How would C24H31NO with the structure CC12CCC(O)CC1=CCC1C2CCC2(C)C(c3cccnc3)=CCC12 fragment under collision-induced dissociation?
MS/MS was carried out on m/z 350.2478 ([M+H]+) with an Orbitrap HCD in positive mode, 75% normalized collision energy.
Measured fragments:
intermediate (5-30%): [143.0728; 153.0697; 157.0885; 170.0964; 196.1119; 334.2161]
dominant (30-100%): [156.0806; 158.0963]
